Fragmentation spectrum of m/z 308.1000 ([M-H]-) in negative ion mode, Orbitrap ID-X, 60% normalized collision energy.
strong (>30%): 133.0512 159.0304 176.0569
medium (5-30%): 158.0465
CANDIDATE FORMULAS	C12H15N5O5 (-0.1 ppm), C8H11F4N9 (-0.3 ppm), C10H17F2N5O2S (+0.6 ppm); 20 CHNOPSFCl formulas within 5 ppm
FORMULA	C12H15N5O5
CLASS	Nucleosides, nucleotides, and analogues / Pyrrolopyrimidine nucleosides and nucleotides
NP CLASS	Carbohydrates / Nucleosides / Purine nucleos(t)ides
GROUPS	amide; alcohol; pyrimidine
SMILES	NC(=O)c1cn(C2OC(CO)C(O)C2O)c2ncnc(N)c12
NAME	sangivamycin
MAIN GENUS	Streptomyces
